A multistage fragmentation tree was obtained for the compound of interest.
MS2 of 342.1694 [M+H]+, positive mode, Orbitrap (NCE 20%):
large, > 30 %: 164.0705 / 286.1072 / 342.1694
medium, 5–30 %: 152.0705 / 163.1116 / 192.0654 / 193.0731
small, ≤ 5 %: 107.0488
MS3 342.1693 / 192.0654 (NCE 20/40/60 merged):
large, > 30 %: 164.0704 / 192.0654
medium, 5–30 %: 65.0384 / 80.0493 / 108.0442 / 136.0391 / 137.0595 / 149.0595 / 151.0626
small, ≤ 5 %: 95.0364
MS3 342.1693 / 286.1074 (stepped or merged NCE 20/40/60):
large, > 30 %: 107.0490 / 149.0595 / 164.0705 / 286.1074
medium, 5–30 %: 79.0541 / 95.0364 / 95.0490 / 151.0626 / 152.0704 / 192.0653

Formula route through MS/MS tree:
C20H24NO4+, minus C10H14O gives C10H10NO3+
C20H24NO4+, minus C4H8 gives C16H16NO4+
Elemental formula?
C20H23NO4
Elucidated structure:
CCC(C)c1ccc(OCC(=O)Nc2ccc3c(c2)OCCO3)cc1
Name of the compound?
2-(4-sec-butylphenoxy)-N-(2,3-dihydro-1,4-benzodioxin-6-yl)acetamide
